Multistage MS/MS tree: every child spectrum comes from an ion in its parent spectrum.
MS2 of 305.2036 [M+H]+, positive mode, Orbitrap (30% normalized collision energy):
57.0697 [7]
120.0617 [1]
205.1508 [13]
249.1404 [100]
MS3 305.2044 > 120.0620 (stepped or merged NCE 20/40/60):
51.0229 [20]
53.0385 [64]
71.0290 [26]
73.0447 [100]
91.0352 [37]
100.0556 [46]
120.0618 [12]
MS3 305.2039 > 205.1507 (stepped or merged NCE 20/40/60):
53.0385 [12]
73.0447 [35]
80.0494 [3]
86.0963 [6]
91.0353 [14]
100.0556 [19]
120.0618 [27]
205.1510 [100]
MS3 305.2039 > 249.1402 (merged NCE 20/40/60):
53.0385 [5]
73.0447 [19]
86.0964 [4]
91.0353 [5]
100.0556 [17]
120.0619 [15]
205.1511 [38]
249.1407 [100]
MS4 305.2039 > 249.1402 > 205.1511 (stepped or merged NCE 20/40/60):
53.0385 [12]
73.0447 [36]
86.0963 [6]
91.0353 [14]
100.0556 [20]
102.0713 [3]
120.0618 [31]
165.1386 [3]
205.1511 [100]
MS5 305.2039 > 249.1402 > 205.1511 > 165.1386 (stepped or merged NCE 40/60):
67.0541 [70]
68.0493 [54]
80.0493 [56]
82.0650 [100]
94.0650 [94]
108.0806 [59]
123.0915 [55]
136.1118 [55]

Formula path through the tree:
C15H27F2N2O2+ -(C10H19NO2)-> C5H8F2N+
C15H27F2N2O2+ -(C5H8O2)-> C10H19F2N2+
C15H27F2N2O2+ -(CH9FO)-> C14H18FN2O+
Which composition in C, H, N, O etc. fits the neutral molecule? C15H26F2N2O2
2D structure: N1(C2CCN(C(=O)OC(C)(C)C)CC2(F)F)CCCCC1
